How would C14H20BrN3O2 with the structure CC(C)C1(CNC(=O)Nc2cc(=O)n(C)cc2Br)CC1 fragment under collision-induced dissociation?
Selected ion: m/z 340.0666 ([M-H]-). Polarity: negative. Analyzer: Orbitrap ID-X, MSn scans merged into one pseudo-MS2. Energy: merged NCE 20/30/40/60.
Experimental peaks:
above 30% of base peak:
78.9188 [Br-] 106.0173 121.0409 [C6H5N2O-] 200.9669 [C6H6BrN2O-]
5-30%:
340.0664 [C14H19BrN3O2-]
below 5%:
93.0459 [C5H5N2-] 103.0303 [C6H3N2-]
